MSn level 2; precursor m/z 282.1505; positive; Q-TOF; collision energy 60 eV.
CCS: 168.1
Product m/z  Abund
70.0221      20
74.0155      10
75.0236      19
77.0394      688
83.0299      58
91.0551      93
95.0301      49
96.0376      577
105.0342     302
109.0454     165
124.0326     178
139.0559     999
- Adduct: [M+H]+
- Mass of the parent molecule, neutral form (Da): 281.1427
- Formula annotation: C15H20FNO3
- Diagnostic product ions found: 109.0454 = fluorobenzyl
- Which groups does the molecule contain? amide, methoxy, benzene ring, aryl fluoride
- Identify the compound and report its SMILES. COc1ccc(CNC(=O)C2CCCOC2C)cc1F
